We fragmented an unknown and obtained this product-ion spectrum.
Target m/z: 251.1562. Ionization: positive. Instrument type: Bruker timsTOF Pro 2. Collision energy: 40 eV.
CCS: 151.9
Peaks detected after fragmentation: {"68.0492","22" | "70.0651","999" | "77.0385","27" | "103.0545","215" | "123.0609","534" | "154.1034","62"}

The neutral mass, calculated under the [M+H]+ assumption, is 251.1562 - 1.0073 = 250.1489 Da.
Of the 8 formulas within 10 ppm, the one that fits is C14H19FN2O (+3.1 ppm, RDBE 6).
Explained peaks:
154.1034 C9H13FN+, loss of C5H7NO
123.0609 C8H8F+, loss of C6H12N2O
103.0545 C8H7+, loss of C6H13FN2O
70.0651 C4H8N+, loss of C10H12FNO; pyrrolinium (proline/pyrrolidine immonium)
Confirmed: CN(CCc1ccccc1F)C(=O)C1CCCN1 (C14H19FN2O).
